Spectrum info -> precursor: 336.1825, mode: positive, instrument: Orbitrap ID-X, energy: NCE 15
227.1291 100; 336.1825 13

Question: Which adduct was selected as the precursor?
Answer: [M+H]+
Question: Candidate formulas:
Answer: C19H21N5O (+1.8 ppm), C18H26ClN3O (-3.6 ppm), C11H25N7O3S (+3.8 ppm); 15 CHNOPSFCl formulas within 5 ppm
Question: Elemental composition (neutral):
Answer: C19H21N5O
Question: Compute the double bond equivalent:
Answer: 12
Question: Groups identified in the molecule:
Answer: pyridine, piperidine, pyrimidine
Question: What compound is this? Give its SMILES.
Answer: O(CC1CCN(c2ncnc3cnccc23)CC1)c1ccncc1C
